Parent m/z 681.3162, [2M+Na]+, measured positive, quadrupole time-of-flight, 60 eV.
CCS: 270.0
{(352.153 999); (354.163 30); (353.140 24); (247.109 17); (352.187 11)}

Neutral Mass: 329.1627
Formula: C19H23NO4
Rdbe: 9
Smiles: COc1ccccc1NC(=O)COc1cccc(OCC(C)C)c1
